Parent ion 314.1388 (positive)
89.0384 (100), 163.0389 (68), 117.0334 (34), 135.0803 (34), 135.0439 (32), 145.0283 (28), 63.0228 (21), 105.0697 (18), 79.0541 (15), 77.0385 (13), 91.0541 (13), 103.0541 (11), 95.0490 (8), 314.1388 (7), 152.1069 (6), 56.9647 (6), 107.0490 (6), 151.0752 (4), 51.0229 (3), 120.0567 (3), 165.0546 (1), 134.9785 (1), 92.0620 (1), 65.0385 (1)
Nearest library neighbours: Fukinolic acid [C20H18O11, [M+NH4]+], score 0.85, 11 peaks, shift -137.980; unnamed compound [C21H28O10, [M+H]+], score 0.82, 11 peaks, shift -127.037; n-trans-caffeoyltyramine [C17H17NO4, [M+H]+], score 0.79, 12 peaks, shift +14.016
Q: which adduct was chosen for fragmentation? [M+H]+
Formulas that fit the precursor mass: C18H19NO4 (+0.4 ppm), C16H21F2NOS (+1.1 ppm), C8H17F2N7O4 (+1.6 ppm); 18 CHNOPSFCl formulas within 5 ppm
Neutral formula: C18H19NO4
Class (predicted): Benzenoids > Phenols
Proposed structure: N(CCc1ccc(OC)cc1)C(=O)C=Cc1ccc(O)c(O)c1
Substance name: N-Caffeoyl O-methyltyramine
Which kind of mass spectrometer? Orbitrap ID-X, MSn scans merged into one pseudo-MS2
Collision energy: merged NCE 20/30/40/60
